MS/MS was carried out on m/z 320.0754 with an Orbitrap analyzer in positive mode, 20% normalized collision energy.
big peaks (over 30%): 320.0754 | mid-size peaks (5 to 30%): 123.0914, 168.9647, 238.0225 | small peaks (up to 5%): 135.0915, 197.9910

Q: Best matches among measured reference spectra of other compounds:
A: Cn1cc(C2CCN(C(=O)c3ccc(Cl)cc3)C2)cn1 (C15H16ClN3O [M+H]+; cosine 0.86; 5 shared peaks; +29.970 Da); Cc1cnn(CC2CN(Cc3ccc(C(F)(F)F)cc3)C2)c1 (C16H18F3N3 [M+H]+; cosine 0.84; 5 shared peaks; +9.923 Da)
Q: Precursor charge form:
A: [M+H]+
Q: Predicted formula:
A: C15H18BrN3
Q: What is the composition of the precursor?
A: C15H19BrN3+
Q: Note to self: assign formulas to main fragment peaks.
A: 238.0225 C11H13BrN+, 197.9910 C8H9BrN+, 168.9647 C7H6Br+, 135.0915 C8H11N2+, 123.0914 C7H11N2+
Q: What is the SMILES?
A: Cc1nccn1CC1CN(Cc2ccccc2Br)C1
